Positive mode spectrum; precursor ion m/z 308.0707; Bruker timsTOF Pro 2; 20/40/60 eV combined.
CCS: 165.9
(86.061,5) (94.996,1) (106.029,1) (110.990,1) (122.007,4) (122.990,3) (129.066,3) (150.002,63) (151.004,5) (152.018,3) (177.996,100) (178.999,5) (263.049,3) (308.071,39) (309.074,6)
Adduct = [M+H]+
Formula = C13H13N3O4S
Smiles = c1nc(-c2ccco2)sc1C(=O)N1CCOC(C(N)=O)C1
Name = 4-[2-(furan-2-yl)-1,3-thiazole-5-carbonyl]morpholine-2-carboxamide
